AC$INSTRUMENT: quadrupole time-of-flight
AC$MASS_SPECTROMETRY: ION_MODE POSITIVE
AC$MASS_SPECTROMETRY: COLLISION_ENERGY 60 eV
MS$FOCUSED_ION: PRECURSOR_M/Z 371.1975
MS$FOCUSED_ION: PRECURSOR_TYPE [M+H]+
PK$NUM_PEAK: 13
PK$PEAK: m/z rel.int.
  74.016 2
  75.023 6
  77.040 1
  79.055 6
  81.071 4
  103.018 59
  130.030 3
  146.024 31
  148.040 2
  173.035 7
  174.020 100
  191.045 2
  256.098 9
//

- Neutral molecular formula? C21H26N2O4
- Deduced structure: O=C(NCCC1CCCO1)c1ccc2c(c1)C(=O)N(C1CCCCC1)C2=O
